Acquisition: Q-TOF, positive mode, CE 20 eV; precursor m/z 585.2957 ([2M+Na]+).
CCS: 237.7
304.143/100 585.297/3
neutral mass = 281.1528
formula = C17H19N3O
fragments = 304.143 C17H19N3NaO+
